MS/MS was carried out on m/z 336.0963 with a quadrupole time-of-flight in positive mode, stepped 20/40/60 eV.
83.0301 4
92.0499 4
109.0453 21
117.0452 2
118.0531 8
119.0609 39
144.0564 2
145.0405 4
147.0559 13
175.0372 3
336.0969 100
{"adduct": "[M+H]+", "formula": "C16H12F3N3O2", "precursor_ion": "C16H13F3N3O2+", "fragments": "175.0372 C8H6F3O+, 119.0609 C7H7N2+, 92.0499 C6H6N+", "groups": "amide; benzene ring; pyridine; trifluoromethyl", "smiles": "O=C(NCc1ccccc1OC(F)(F)F)c1c[nH]c2ncccc12"}
